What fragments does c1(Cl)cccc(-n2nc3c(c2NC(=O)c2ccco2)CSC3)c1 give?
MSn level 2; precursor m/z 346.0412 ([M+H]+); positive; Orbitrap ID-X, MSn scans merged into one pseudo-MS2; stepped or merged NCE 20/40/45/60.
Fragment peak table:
strong (>30%): 95.0126 [C5H3O2+] 346.0415 [C16H13ClN3O2S+]
medium (5-30%): 173.0294 232.0274 [C11H7ClN3O+] 235.0093 [C11H8ClN2S+] 300.0539 [C15H11ClN3O2+]
weak (<5%): 53.0022 67.0177 [C4H3O+] 75.0228 [C6H3+] 98.0057 129.0100 139.0057 200.0404 [C11H8N2S+] 284.0588 [C15H11ClN3O+]
